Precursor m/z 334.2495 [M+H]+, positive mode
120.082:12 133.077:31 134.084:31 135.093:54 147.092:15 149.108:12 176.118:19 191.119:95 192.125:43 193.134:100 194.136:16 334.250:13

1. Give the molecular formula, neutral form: C19H31N3O2
2. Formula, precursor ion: C19H32N3O2+
3. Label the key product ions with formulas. 193.134 C11H17N2O+, 191.119 C11H15N2O+, 135.093 C8H11N2+, 134.084 C8H10N2+, 133.077 C8H9N2+
4. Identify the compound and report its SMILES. CCOC1CC(NCc2ccc(N3CCOC(C)C3)nc2)C1(C)C
5. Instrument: Bruker timsTOF Pro 2
6. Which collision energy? 40 eV
7. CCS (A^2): 194.6
